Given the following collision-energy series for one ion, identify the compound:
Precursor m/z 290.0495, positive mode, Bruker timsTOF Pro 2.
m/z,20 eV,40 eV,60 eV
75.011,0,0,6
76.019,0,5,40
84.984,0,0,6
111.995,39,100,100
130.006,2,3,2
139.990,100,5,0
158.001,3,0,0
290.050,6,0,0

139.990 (C6H3ClNO+) is most intense at low collision energy but is overtaken by 111.995 (C5H3ClN+) at high collision energy.
ADDUCT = [M+H]+
FRAGMENTS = 139.990 C6H3ClNO+, 111.995 C5H3ClN+, 76.019 C5H2N+
FORMULA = C14H9ClFN3O
SMILES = c1c(F)ccc(N(C)C(=O)c2ccc(Cl)cn2)c1C#N
